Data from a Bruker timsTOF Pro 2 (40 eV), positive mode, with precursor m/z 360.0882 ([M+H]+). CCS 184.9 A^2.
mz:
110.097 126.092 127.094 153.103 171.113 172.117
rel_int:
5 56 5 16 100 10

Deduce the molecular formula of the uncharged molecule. C15H19Cl2N3O3
Can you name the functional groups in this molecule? amide, alcohol, tertiary amine, benzene ring, piperidine, aryl chloride
Q: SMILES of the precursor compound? CC(C(=O)Nc1cc(Cl)ccc1Cl)N1CCCC(O)(C(N)=O)C1
